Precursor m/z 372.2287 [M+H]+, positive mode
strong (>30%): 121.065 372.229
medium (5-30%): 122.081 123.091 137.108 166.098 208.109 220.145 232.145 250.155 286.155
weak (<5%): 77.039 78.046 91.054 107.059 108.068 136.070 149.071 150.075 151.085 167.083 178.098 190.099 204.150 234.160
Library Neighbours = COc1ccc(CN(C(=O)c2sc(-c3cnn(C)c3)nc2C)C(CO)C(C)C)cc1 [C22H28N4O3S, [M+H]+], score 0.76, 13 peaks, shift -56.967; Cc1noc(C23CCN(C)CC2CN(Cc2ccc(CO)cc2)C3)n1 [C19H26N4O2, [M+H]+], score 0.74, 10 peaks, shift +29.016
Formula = C21H29N3O3
Fragments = 220.145 C12H18N3O+; 123.091 C7H11N2+; 121.065 C8H9O+
Diagnostic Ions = 121.065 = methoxybenzyl, 77.039 = phenyl
Smiles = COc1ccc(CN(C(=O)c2ccnc(N(C)C)c2)C(CO)C(C)C)cc1
Name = 2-(dimethylamino)-N-[(2S)-1-hydroxy-3-methylbutan-2-yl]-N-[(4-methoxyphenyl)methyl]pyridine-4-carboxamide
Instrument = Bruker timsTOF Pro 2
Collision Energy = stepped 20/40/60 eV
Ccs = 192.3
